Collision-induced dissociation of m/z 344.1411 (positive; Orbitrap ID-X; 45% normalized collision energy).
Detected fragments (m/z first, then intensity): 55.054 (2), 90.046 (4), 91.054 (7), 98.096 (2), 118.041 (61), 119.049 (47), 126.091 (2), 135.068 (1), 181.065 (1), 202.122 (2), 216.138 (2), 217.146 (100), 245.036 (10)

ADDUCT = [M+H]+
NEUTRAL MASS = 343.1339
PRECURSOR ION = C20H23ClNO2+
FRAGMENTS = 245.036 C14H10ClO2+; 217.146 C14H19NO+; 119.049 C8H7O+; 91.054 C7H7+; 90.046 C7H6+
FORMULA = C20H22ClNO2
RDBE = 10
GROUPS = amide; benzene ring; piperidine; aryl chloride
SMILES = CC1CCCCN1C(=O)c1cccc(COc2ccccc2Cl)c1
NAME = 2-chlorophenyl 3-[(2-methyl-1-piperidinyl)carbonyl]benzyl ether
